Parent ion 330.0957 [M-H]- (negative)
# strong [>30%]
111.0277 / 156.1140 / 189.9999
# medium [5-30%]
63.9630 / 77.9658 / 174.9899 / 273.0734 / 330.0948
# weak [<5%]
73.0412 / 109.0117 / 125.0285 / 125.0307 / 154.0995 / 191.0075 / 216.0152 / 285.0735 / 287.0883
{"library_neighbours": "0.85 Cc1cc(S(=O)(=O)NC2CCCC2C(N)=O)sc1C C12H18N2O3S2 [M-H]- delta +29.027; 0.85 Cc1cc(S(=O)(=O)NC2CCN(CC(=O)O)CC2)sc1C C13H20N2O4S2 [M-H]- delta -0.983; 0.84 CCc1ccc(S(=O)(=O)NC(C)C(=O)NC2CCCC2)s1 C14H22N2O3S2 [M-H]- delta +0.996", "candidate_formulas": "C13H21N3O3S2 (+1.6 ppm), C21H14FNO2 (+6.4 ppm), C13H21F4NS2 (-6.6 ppm), C13H24ClF2NS2 (+6.9 ppm); 63 CHNOPSFCl formulas within 10 ppm", "formula": "C13H21N3O3S2", "smiles": "C1CC(NS(=O)(=O)c2ccc(CC)s2)CCN1CC(N)=O", "name": "2-[4-(5-ethylthiophene-2-sulfonamido)piperidin-1-yl]acetamide", "instrument": "Bruker timsTOF Pro 2", "collision_energy": "40 eV", "ccs": "179.5"}
